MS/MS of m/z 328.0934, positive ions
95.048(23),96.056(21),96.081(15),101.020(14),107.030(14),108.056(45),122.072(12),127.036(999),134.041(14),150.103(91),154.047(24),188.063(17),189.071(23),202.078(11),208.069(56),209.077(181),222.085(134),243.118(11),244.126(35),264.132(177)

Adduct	[M+H]+
Neutral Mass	327.0853
Formula	C14H15F2N3O2S
Precursor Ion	C14H16F2N3O2S+
Smiles	O=S(=O)(Cc1ccc(F)cc1F)c1nnc2n1CCCCC2
Name	3-[(2,4-difluorophenyl)methanesulfonyl]-5H,6H,7H,8H,9H-[1,2,4]triazolo[4,3-a]azepine
Instrument	Bruker timsTOF Pro 2
Collision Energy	40 eV
Ccs	165.0
